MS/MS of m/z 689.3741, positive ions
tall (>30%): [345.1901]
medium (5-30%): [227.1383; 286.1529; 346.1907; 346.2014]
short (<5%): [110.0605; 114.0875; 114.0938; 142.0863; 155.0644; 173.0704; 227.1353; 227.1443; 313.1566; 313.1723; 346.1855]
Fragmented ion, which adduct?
[2M+H]+
What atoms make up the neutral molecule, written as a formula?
C18H24N4O3
Major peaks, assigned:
345.1901 C18H25N4O3+, 227.1383 C11H19N2O3+
Top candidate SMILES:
CNC(=O)C1(COC)CCCN1C(=O)CCn1cnc2ccccc21
So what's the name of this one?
1-[3-(1H-1,3-benzodiazol-1-yl)propanoyl]-2-(methoxymethyl)-N-methylpyrrolidine-2-carboxamide
MS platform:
Bruker timsTOF Pro 2
Energy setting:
20/40/60 eV combined
